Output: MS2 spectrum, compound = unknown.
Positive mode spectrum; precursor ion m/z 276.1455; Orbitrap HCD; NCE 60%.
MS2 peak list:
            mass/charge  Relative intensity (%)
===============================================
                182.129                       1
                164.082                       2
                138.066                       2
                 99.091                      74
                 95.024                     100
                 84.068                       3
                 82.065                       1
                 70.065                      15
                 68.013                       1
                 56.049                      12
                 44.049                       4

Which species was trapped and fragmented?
[M+H]+
Monoisotopic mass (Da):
275.1382
Deduce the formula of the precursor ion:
C13H18N5O2+
Major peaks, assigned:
99.091 C5H11N2+, 95.024 C4H3N2O+, 84.068 C4H8N2+, 70.065 C4H8N+, 56.049 C3H6N+, 44.049 C2H6N+
Note: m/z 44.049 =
C2H6N+
From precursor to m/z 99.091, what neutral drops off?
C8H7N3O2
Give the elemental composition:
C13H17N5O2
Count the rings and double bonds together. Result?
8
Identify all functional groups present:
amide; tertiary amine; piperazine; pyrazole
Resolved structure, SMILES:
c1(CN2CCN(C(=O)c3cn[nH]c3)CC2)cc(C)on1
